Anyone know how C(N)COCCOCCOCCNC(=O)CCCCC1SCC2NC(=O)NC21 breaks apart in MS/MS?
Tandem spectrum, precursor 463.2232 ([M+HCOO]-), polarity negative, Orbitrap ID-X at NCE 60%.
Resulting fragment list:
44.998;100
41.998;10
60.045;3
